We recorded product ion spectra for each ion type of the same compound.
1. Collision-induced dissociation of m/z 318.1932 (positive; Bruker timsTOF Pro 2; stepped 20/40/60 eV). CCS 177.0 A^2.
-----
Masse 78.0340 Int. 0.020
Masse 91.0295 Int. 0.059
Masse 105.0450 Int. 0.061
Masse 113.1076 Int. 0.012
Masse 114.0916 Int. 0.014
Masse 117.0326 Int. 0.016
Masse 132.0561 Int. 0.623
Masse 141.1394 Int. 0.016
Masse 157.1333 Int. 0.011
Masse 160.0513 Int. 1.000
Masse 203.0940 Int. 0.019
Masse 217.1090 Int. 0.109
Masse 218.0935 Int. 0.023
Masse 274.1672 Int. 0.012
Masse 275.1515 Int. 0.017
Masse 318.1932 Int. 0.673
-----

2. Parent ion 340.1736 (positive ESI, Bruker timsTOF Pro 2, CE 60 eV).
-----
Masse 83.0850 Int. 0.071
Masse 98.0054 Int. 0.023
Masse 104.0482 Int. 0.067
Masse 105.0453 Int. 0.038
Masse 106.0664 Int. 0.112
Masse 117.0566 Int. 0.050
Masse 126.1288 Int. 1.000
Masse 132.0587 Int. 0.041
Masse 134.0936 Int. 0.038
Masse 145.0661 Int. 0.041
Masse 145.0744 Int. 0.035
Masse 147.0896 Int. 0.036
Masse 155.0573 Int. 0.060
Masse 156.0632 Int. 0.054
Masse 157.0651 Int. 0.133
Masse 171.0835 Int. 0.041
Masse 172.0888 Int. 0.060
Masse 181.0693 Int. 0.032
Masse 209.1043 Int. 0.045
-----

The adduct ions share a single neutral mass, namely 317.1859 from 318.1932 as [M+H]+, 317.1844 from 340.1736 as [M+Na]+.
1. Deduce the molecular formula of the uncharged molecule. C16H23N5O2
2. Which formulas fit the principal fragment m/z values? from the [M+H]+ precursor, 217.1090 C11H13N4O+, 160.0513 C8H6N3O+, 132.0561 C7H6N3+, 105.0450 C6H5N2+
3. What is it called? 2-(4-{3-methyl-3H-imidazo[4,5-b]pyridine-6-carbonyl}-1,4-diazepan-1-yl)propan-1-ol
4. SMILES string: CC(CO)N1CCCN(C(=O)c2cnc3c(c2)ncn3C)CC1
